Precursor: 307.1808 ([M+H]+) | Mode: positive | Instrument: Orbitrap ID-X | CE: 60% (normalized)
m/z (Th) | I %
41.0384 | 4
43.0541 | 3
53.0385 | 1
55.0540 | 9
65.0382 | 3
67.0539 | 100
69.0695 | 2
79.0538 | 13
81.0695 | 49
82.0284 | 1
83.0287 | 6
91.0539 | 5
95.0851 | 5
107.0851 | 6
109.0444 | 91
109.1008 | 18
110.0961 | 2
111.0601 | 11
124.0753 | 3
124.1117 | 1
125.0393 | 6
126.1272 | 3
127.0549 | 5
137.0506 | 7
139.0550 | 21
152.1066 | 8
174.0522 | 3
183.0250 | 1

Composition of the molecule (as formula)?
C17H23FN2O2
Structure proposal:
N(Cc1cc(F)ccc1OC)C(=O)N1CCC2(CCC2)CC1
